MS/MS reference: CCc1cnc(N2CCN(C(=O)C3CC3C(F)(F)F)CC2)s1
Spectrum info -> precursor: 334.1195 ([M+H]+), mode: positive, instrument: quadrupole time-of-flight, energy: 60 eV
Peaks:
85.011 = 4%; 86.006 = 4%; 87.027 = 7%; 89.020 = 96%; 102.038 = 5%; 109.027 = 100%; 113.017 = 6%; 114.038 = 8%; 117.015 = 5%; 122.061 = 4%; 127.033 = 5%; 128.053 = 11%; 129.048 = 15%; 137.021 = 36%; 139.033 = 7%; 140.041 = 27%; 141.049 = 22%; 153.049 = 5%; 155.065 = 83%; 198.107 = 5%
